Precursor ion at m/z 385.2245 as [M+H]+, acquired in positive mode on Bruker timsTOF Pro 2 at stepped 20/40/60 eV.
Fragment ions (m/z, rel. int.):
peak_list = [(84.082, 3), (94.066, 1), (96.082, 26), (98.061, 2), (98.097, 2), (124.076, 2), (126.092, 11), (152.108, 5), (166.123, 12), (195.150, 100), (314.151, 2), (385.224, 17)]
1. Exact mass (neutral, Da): 384.2161
2. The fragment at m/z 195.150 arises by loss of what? C10H10N2O2
3. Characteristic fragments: 84.082 = tetrahydropyridinium (piperidine type)
4. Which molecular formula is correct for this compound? C21H28N4O3
5. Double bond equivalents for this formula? 10
6. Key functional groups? amide, methoxy, tertiary amine, benzene ring, piperidine, pyrrolidine
7. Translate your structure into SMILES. COc1cc(-c2noc(CN3CCC(C(=O)N4CCCC4)CC3)n2)ccc1C
